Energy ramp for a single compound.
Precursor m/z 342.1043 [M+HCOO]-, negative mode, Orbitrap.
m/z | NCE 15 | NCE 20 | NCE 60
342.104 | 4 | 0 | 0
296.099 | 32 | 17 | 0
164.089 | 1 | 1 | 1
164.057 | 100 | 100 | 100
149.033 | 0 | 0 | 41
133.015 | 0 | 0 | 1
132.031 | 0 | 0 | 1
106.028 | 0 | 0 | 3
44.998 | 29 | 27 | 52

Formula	C11H15N5O5
Name	Spongosine
Smiles	n1c(OC)nc2c(ncn2C2OC(CO)C(O)C2O)c1N
